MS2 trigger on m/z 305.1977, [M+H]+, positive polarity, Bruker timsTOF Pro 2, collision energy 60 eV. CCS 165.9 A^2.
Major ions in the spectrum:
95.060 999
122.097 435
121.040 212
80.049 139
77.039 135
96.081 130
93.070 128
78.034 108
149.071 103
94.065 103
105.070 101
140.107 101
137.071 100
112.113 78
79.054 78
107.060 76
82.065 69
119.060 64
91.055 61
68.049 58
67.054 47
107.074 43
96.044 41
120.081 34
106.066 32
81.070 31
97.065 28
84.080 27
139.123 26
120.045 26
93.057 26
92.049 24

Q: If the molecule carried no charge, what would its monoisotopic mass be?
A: 304.1899
Q: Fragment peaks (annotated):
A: 122.097 C8H12N+, 121.040 C6H5N2O+, 95.060 C5H7N2+, 80.049 C5H6N+, 77.039 C6H5+
Q: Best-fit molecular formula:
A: C16H24N4O2
Q: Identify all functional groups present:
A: amide; secondary amine; pyridine; piperidine
Q: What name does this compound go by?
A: 3-(piperidin-4-yl)-N-{2-[(pyridin-3-yl)carbamoyl]ethyl}propanamide
Q: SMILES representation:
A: O=C(CCC1CCNCC1)NCCC(=O)Nc1cccnc1
